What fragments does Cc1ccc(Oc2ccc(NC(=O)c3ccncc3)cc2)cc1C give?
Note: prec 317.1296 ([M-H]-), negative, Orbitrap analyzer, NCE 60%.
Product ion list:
41.9982,0.24[CNO-] 44.9978,0.10 78.0347,0.09[C5H4N-] 108.0215,0.05 134.0246,1.00[C7H4NO2-] 212.0592,0.38[C12H8N2O2-] 238.0878,0.08[C15H12NO2-]
